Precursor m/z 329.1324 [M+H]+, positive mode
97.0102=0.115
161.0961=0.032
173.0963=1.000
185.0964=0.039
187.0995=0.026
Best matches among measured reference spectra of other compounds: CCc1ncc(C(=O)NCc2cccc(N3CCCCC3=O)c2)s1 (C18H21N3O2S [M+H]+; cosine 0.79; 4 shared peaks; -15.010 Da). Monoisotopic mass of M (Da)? 328.1245. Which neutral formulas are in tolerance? C16H14F2N6 (+1.0 ppm), C13H23F3N2S2 (-1.1 ppm), C18H20N2O2S (+1.8 ppm), C23H17FO (-3.7 ppm); 28 CHNOPSFCl formulas within 5 ppm. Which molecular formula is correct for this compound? C18H20N2O2S. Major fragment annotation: 185.0964 C13H13O+; 173.0963 C12H13O+; 97.0102 C5H5S+. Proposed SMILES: Cc1cc2c(cc1C)C1CC(C)(O2)N(Cc2cccs2)C(=O)N1. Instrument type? Orbitrap ID-X. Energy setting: 60% (normalized).
